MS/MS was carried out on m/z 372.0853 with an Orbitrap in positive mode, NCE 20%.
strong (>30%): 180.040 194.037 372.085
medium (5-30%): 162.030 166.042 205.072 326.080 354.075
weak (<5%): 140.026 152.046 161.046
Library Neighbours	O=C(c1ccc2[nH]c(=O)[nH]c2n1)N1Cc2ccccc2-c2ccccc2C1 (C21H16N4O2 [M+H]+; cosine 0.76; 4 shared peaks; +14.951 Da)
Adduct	[M+H]+
Formula	C17H14ClN5O3
Fragments	354.075 C17H13ClN5O2+; 194.037 C10H9ClNO+; 166.042 C9H9ClN+
Neutral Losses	H2O (water) to 354.075
Groups	amide; lactam; benzene ring; pyridine; imidazole; aryl chloride
Smiles	O=C(NC1CCN(c2cccc(Cl)c2)C1=O)c1ccc2[nH]c(=O)[nH]c2n1
